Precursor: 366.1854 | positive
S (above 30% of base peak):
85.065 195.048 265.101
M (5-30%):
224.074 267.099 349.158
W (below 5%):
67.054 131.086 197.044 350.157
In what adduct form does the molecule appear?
[M+NH4]+
What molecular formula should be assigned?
C18H24N2O3S
What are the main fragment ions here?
349.158 C18H25N2O3S+; 265.101 C13H17N2O2S+; 224.074 C11H14NO2S+; 195.048 C10H11O2S+; 85.065 C5H9O+
Neutral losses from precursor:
H3N (ammonia from the adduct) to 349.158
Substructures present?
nitrile; sulfonamide; benzene ring
Canonical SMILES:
N#CCCN(C1CCOCC1)S(=O)(=O)c1ccc2c(c1)CCCC2
Instrument:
Bruker timsTOF Pro 2
Collision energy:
20 eV
CCS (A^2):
189.9
